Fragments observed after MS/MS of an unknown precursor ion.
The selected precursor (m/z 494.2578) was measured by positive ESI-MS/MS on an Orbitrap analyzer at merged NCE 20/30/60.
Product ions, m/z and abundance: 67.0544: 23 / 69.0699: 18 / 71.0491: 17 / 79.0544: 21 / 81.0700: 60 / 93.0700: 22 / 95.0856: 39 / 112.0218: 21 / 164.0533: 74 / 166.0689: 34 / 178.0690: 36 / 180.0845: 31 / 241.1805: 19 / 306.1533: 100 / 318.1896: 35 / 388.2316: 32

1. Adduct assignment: [M+H]+
2. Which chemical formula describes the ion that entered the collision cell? C26H40NO6S+
3. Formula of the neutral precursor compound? C26H39NO6S
4. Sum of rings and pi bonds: 8
5. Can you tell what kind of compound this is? Epothilones and analogues
6. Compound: Epothilone A
7. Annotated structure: CC1(C)C(=O)C(C)C(O)C(C)CCCC2OC2CC(C(C)=Cc2csc(C)n2)OC(=O)CC1O
8. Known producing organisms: Sorangium cellulosum
